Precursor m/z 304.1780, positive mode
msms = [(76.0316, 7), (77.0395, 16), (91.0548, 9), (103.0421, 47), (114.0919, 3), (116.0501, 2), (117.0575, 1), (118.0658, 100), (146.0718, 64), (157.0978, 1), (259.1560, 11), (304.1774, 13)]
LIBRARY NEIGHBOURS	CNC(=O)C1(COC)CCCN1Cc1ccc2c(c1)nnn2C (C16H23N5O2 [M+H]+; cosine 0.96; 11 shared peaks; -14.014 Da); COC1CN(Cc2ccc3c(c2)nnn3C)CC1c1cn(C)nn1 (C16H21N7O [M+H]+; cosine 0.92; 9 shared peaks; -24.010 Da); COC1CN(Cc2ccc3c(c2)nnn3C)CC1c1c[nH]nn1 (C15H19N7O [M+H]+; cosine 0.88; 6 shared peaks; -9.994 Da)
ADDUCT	[M+H]+
NEUTRAL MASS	303.1695
CANDIDATE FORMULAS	C15H21N5O2 (+4.0 ppm), C12H25ClF3N3 (+6.0 ppm), C12H25N5O2S (-7.2 ppm); 16 CHNOPSFCl formulas within 10 ppm
FORMULA	C15H21N5O2
FRAGMENTS	259.1560 C14H19N4O+; 146.0718 C8H8N3+; 77.0395 C6H5+
SMILES	COCC1(C(N)=O)CCCN1Cc1ccc2c(c1)nnn2C
INSTRUMENT	Bruker timsTOF Pro 2
COLLISION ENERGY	20/40/60 eV combined
